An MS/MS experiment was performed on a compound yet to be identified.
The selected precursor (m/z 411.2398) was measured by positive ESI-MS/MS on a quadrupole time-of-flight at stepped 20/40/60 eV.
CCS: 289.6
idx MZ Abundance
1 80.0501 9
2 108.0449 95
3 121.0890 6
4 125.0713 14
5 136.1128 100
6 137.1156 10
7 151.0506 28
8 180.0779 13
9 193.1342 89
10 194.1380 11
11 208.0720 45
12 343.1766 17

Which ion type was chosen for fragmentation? [M+H]+. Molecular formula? C23H30N4O3. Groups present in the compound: amide; urea; benzene ring; pyridine. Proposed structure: Cc1cc(C)c(NC(=O)CNC(=O)NCc2cccnc2OC2CCCC2)c(C)c1. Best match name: 2-[({[2-(cyclopentyloxy)pyridin-3-yl]methyl}carbamoyl)amino]-N-(2,4,6-trimethylphenyl)acetamide.
